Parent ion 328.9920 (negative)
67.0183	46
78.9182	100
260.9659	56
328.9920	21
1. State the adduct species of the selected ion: [M-H]-
2. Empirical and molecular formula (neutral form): C15H11BrN2O2
3. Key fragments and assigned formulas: 260.9659 C11H6BrN2O-, 78.9182 Br-, 67.0183 C4H3O-
4. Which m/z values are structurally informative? 78.9182 = bromide
5. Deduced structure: c1c(C)nc2ccc(Br)cc2c1NC(=O)c1ccco1
6. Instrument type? Orbitrap ID-X
7. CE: NCE 45%
